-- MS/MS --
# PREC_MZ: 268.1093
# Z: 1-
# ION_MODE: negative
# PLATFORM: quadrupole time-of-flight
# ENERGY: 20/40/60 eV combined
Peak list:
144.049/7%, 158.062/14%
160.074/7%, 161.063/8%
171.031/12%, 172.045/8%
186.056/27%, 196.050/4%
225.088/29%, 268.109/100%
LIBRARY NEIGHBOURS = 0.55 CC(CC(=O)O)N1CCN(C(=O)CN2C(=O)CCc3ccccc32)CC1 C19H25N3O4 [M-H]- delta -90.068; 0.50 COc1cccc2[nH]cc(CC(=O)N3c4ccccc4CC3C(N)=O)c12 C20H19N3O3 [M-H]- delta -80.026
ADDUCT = [M-H]-
FORMULA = C15H15N3O2
FRAGMENTS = 186.056 C11H8NO2-; 171.031 C10H5NO2-; 158.062 C10H8NO-
SMILES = n1(C)ccc(NC(=O)c2coc3ccc(CC)cc23)n1
